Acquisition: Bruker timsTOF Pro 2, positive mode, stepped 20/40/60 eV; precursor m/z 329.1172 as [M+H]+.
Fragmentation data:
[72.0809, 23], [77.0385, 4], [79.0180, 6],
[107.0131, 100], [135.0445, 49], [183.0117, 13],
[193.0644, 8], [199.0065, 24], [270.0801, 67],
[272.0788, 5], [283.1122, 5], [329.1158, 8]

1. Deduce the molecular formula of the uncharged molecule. C14H20N2O5S
2. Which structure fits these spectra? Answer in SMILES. CNC(=O)C(NS(=O)(=O)c1cccc2c1OCCO2)C(C)C
